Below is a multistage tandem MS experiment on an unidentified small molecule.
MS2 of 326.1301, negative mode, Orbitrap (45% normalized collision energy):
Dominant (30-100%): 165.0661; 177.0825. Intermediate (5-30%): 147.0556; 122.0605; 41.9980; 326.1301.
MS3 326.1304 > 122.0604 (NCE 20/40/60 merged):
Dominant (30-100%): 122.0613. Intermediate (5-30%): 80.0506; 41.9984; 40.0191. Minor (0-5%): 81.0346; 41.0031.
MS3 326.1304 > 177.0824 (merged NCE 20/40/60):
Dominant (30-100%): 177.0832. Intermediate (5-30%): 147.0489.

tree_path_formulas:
C18H17FN3O2- -(C11H9FN2O)-> C7H8NO-
C18H17FN3O2- -(C8H7NO2)-> C10H10FN2-
Ion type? [M-H]-
Empirical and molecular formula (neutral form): C18H18FN3O2
Top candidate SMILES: Cc1cc(C)c(C(=O)NCCc2c[nH]c3ccc(F)cc23)c(=O)[nH]1
